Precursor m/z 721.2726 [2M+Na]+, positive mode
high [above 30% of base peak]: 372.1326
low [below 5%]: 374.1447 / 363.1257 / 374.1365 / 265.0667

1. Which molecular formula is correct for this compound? C20H19N3O3
2. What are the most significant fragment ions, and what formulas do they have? 372.1326 C20H19N3NaO3+
3. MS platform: Bruker timsTOF Pro 2
4. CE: 60 eV
5. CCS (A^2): 257.4
